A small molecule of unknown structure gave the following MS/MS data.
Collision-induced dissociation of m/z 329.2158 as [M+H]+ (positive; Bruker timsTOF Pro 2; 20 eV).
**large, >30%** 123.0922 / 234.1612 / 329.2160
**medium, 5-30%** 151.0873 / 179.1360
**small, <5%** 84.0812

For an [M+H]+ ion, the uncharged species has mass 329.2158 - 1.0073 = 328.2085 Da.
Taking C16H26F2N4O from the 17 candidates at 10 ppm (+3.2 ppm error, RDBE 5).
MS2 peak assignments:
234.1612 C13H20N3O+, loss of C3H7F2N
179.1360 C8H17F2N2+, loss of C8H10N2O
151.0873 C8H11N2O+, loss of C8H16F2N2
123.0922 C7H11N2+, loss of C9H16F2N2O
84.0812 C5H10N+, loss of C11H17F2N3O; tetrahydropyridinium (piperidine type)
Result: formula C16H26F2N4O, SMILES Cc1n[nH]c(C)c1C(C)C(=O)N1CCC(N(C)CC(F)F)CC1
Spatial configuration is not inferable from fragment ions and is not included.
